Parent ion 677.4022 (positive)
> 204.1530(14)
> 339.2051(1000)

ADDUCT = [2M+H]+
FORMULA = C17H22N8
FRAGMENTS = 339.2051 C17H23N8+
RDBE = 11
SMILES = c1nc(N2CCCC(c3nnc4n3CCCCC4)C2)c2[nH]cnc2n1
INSTRUMENT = Bruker timsTOF Pro 2
COLLISION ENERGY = 20/40/60 eV combined
CCS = 241.2
